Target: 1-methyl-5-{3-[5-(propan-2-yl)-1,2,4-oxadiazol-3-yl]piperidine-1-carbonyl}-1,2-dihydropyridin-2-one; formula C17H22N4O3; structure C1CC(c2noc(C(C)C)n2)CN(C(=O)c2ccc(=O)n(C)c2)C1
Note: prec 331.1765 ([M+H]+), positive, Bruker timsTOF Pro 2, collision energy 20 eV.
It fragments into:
<peaks>
  136.0400,100 C7H6NO2+
  331.1767,42 C17H23N4O3+
  222.1243,18 C11H16N3O2+
  261.1353,14 C13H17N4O2+
</peaks>
CCS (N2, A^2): 183.6
